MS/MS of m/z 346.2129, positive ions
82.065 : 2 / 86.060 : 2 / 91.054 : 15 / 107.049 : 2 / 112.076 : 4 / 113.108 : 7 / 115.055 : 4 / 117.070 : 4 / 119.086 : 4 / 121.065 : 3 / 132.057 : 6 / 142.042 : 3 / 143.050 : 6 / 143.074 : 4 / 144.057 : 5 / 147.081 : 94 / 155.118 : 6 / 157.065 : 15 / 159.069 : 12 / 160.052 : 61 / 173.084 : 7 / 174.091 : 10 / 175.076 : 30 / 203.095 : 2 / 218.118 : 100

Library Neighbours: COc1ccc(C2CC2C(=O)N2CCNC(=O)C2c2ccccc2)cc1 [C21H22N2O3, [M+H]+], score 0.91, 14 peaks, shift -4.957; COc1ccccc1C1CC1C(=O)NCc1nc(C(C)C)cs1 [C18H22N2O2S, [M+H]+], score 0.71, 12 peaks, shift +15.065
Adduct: [M+H]+
Formula: C19H27N3O3
Precursor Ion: C19H28N3O3+
Diagnostic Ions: 91.054 = benzyl/tropylium
Smiles: COc1ccc(C2CC2C(=O)NCCN2CCN(C(C)=O)CC2)cc1
Instrument: Bruker timsTOF Pro 2
Collision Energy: 40 eV
Ccs: 196.2
